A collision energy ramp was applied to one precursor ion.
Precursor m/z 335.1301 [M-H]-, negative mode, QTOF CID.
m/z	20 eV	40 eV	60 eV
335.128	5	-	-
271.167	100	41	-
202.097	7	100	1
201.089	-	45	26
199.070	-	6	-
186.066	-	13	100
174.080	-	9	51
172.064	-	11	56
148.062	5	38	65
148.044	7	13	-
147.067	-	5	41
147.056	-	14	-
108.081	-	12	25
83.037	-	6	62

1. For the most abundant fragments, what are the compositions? 174.080 C8H8N5-, 172.064 C8H6N5-, 148.062 C6H6N5-, 148.044 C5H10NO2S-, 147.067 C7H7N4-
2. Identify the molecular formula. C14H20N6O2S
3. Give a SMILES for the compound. O=S(=O)(NC1CCCC1)C1CN(c2cc(C)nc3ncnn23)C1
4. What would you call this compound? N-cyclopentyl-1-{5-methyl-[1,2,4]triazolo[1,5-a]pyrimidin-7-yl}azetidine-3-sulfonamide
